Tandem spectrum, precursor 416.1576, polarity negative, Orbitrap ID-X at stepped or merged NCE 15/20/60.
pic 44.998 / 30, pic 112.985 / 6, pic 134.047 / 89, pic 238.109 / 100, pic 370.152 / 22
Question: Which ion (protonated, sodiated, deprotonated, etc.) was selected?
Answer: [M+HCOO]-
Question: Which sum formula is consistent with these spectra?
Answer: C18H21N5O4
Question: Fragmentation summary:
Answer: 370.152 C18H20N5O4-, 238.109 C13H12N5-, 134.047 C5H4N5-
Question: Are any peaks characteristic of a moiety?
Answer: 134.047 = deprotonated adenine
Question: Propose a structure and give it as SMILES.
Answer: OCC1OC(n2cnc3c(NCCc4ccccc4)ncnc32)C(O)C1O
